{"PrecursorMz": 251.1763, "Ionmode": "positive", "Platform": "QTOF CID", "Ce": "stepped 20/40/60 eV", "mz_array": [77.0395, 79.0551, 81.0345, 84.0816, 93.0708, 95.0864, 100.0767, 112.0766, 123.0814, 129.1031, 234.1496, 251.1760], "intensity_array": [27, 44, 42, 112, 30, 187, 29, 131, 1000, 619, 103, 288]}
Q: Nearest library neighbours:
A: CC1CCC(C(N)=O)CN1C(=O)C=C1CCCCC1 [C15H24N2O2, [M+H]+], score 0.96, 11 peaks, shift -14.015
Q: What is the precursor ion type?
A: [M+H]+
Q: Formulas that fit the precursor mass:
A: C11H23FN2O3 (-1.0 ppm), C12H27O3P (-3.0 ppm), C14H22N2O2 (+3.6 ppm); 8 CHNOPSFCl formulas within 10 ppm
Q: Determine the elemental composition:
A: C14H22N2O2
Q: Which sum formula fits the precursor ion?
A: C14H23N2O2+
Q: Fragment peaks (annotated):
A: 129.1031 C6H13N2O+; 123.0814 C8H11O+; 95.0864 C7H11+
Q: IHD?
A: 5
Q: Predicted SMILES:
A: NC(=O)C1CCCN(C(=O)C=C2CCCCC2)C1
Q: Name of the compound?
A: 1-(2-cyclohexylideneacetyl)piperidine-3-carboxamide
